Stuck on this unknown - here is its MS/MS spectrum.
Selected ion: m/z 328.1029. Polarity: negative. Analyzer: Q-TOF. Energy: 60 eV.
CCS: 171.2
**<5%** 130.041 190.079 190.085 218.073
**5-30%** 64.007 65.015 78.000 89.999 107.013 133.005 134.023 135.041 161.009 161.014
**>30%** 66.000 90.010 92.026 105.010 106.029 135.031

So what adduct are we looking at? [M-H]-
MolecularFormula: C13H14F3N5O2
Can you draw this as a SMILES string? CC1CCC(C(F)(F)F)CN1C(=O)c1n[nH]c2c(=O)[nH]cnc12
